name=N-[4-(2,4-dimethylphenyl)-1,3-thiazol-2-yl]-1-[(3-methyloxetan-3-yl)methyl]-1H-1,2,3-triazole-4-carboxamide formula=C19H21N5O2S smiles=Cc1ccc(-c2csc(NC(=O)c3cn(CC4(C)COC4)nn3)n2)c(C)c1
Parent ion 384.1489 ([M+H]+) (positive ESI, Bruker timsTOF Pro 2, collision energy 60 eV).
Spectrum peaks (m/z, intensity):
# dominant
129.0709 130.0761 147.0273 148.0351 162.0499 163.0548 217.0804 231.0594 [C12H11N2OS+]
# intermediate
94.0665 115.0551 119.0865 128.0627 161.0430 188.0469 190.0693 [C11H12NS+] 205.0810 [C11H13N2S+]
Ion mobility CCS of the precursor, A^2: 202.5
